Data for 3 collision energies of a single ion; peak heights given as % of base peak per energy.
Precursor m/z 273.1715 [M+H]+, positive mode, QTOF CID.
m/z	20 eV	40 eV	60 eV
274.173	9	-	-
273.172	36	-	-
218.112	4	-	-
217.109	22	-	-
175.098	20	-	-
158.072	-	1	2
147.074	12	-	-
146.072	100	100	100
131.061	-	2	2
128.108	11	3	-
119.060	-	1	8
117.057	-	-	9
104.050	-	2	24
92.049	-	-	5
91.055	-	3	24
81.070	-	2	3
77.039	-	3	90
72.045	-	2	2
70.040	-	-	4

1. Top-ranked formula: C15H20N4O
2. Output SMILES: CC1(C)CC(NCc2nncn2-c2ccccc2)CO1
